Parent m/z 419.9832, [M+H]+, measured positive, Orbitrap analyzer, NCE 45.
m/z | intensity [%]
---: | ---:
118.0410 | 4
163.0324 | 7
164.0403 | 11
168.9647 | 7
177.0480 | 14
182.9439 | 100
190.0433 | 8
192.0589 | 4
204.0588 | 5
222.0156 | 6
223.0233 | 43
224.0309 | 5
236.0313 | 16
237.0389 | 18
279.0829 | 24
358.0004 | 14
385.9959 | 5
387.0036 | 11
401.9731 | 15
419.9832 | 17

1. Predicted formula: C17H14BrN3OS2
2. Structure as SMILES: s1c2c(c3c(N)nc(SCC(=O)c4ccc(Br)cc4)nc13)CCC2
